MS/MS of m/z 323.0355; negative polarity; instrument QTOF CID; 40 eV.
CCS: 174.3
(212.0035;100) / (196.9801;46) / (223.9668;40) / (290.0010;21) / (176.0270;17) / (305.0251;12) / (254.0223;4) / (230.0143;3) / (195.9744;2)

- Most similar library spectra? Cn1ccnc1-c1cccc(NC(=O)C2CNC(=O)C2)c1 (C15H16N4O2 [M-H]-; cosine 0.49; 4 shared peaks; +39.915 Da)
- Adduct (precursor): [M-H]-
- Formula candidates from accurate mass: C8H15F3N2O4S2 (+0.7 ppm), C15H14Cl2N2O2 (-1.4 ppm), C14H10F6S (+6.3 ppm), C10H8N6O7 (-8.2 ppm), C9H16Cl2F2N2O4 (-8.5 ppm); 109 CHNOPSFCl formulas within 10 ppm
- Give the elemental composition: C15H14Cl2N2O2
- Parent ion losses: H2O (water) to 305.0251
- Sum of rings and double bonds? 9
- What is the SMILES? CN(C(=O)c1cc[nH]c1)C1c2cc(Cl)cc(Cl)c2CC1O
